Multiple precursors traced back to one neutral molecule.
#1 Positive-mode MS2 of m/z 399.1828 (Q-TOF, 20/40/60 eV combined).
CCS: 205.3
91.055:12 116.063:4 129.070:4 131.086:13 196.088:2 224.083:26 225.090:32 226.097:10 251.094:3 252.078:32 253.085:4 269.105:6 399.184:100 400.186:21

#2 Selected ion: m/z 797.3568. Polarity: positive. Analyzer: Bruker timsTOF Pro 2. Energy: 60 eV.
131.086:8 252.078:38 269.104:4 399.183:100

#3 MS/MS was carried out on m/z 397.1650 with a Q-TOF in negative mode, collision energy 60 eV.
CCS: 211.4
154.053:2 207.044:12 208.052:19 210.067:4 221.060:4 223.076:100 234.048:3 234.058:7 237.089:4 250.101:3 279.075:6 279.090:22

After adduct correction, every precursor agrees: 398.1755 from 399.1828 as [M+H]+, 398.1748 from 797.3568 as [2M+H]+, 398.1723 from 397.1650 as [M-H]-.
formula	C24H22N4O2
fragments	from the [M+H]+ precursor, 269.105 C14H13N4O2+, 252.078 C14H10N3O2+, 224.083 C13H10N3O+, 131.086 C10H11+, 91.055 C7H7+
smiles	Cn1c(=O)[nH]c2ncc(-c3cccc(C(=O)NCC4CC4c4ccccc4)c3)cc21
